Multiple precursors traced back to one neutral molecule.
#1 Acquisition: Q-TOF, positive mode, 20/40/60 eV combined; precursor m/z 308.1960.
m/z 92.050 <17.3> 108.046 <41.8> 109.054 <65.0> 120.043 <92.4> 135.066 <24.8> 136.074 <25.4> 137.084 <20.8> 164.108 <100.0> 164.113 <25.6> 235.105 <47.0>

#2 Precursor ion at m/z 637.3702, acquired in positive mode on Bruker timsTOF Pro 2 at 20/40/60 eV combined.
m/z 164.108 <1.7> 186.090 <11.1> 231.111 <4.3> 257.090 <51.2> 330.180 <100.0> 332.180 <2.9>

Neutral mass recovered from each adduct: 307.1887 from 308.1960 as [M+H]+; 307.1905 from 637.3702 as [2M+Na]+.
- Which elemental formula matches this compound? C16H25N3O3
- Identify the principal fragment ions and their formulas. from the [M+H]+ precursor, 164.108 C10H14NO+; 137.084 C8H11NO+; 109.054 C6H7NO+; 108.046 C6H6NO+; 92.050 C6H6N+
- Any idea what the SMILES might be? CCOc1ccccc1NC(C)C(=O)NC(=O)NC(C)(C)C
